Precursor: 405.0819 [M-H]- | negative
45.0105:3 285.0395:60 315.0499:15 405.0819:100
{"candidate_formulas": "C16H21ClF5O2P (+1.0 ppm), C11H13F3N10O2S (-1.0 ppm), C19H18O10 (-2.0 ppm), C14H22Cl2F2N2O5 (+4.4 ppm); 119 CHNOPSFCl formulas within 5 ppm", "formula": "C19H18O10", "rdbe": "11", "class": "Organoheterocyclic compounds / Benzopyrans", "np_class": "Shikimates and Phenylpropanoids / Xanthones / Plant xanthones", "groups": "phenol, alcohol, benzene ring", "smiles": "O=c1c2cc(O)ccc2oc2cc(O)c(C3OC(CO)C(O)C(O)C3O)c(O)c12", "name": "Neolancerin", "main_family": "Hypericaceae", "instrument": "Orbitrap ID-X", "collision_energy": "NCE 20"}
